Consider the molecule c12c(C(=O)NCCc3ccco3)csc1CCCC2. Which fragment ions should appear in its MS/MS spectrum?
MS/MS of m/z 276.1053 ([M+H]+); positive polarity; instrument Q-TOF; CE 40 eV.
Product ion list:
165.0375(100)
95.0495(70)
139.0581(50)
97.0111(49)
67.0547(25)
137.0421(21)
103.0545(7)
135.0264(5)
167.0347(5)
65.0391(4)
91.0542(3)
182.0643(3)
CCS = 161.8
